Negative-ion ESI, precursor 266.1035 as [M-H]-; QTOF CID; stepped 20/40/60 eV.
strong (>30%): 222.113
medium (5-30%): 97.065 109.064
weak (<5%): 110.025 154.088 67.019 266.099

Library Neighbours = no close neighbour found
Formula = C13H17NO5
Fragments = 222.113 C12H16NO3-; 97.065 C6H9O-
Smiles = O=C(O)c1ccc(C(=O)NCC2CCCCC2O)o1
